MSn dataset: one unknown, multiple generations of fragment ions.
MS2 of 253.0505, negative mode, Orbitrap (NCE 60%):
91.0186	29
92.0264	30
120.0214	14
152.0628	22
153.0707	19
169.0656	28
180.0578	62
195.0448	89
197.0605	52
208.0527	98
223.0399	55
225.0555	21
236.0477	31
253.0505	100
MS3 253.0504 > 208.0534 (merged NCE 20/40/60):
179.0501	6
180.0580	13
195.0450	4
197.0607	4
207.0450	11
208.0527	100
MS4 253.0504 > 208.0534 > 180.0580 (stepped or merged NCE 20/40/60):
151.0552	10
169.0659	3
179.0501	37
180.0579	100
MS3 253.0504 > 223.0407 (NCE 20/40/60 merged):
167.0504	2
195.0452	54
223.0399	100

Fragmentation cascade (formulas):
C15H9O4- -(CHO2)-> C14H8O2- -(CO)-> C13H8O-
C15H9O4- -(CH2O)-> C14H7O3-
How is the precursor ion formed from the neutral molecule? [M-H]-. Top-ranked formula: C15H10O4. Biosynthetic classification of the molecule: Shikimates and Phenylpropanoids; Flavonoids; Flavonols. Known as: 3,7-dihydroxyflavone. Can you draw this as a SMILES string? O=c1c(O)c(-c2ccccc2)oc2cc(O)ccc12.
